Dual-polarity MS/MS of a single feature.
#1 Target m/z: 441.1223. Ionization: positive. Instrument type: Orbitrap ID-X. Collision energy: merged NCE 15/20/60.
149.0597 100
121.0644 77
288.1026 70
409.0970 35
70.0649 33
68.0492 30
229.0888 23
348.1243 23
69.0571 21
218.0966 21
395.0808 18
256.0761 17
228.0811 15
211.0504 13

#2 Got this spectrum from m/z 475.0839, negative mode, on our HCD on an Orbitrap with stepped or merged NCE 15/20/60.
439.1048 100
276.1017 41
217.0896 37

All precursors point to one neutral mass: 440.1150 from 441.1223 as [M+H]+; 440.1145 from 475.0839 as [M+Cl]-.
{"formula": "C23H21ClN2O5", "fragments": "from the [M+Cl]- precursor, 439.1048 C23H20ClN2O5-; 217.0896 C16H11N-", "class": "Alkaloids and derivatives / Harmala alkaloids", "name": "RSL3", "smiles": "COC(=O)c1ccc(C2c3[nH]c4ccccc4c3CC(C(=O)OC)N2C(=O)CCl)cc1"}
